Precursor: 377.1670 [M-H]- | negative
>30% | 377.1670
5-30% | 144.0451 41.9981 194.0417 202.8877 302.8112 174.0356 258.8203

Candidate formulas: C15H27FN4O4S (+1.5 ppm), C13H29F2N2O6P (+3.0 ppm), C20H24F2N2O3 (-3.2 ppm), C19H32Cl2O3 (+3.8 ppm), C18H32ClO4P (+4.2 ppm); 37 CHNOPSFCl formulas within 5 ppm. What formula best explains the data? C20H24F2N2O3. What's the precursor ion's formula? C20H23F2N2O3-. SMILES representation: CC(C)(O)C1CCC(NC(=O)c2cnc3cc(OC(F)F)ccc3c2)CC1. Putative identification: HPGDS inhibitor 2. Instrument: Orbitrap ID-X. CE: NCE 20/30/60 merged.
